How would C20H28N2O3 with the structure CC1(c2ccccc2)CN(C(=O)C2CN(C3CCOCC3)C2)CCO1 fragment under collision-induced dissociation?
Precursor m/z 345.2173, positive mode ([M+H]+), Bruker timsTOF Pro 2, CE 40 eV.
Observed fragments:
70.066 7% | 84.082 2% | 91.055 4% | 98.061 9%
99.045 15% | 105.071 3% | 114.092 22% | 117.071 8%
135.081 11% | 143.086 6% | 146.097 2% | 160.113 11%
177.115 3% | 178.124 53% | 190.124 14% | 204.102 3%
214.123 10% | 232.134 100% | 273.161 4% | 345.218 14%
Ion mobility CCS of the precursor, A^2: 183.0
